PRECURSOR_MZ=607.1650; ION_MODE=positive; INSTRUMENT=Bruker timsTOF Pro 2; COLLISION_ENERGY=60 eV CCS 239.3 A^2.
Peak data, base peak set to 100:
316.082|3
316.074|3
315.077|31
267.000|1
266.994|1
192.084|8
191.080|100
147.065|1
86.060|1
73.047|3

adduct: [2M+Na]+
formula: C14H16N2O3S
smiles: c1ccc2c(c1)OC(C(=O)NC1CCN(C)C1=O)CS2
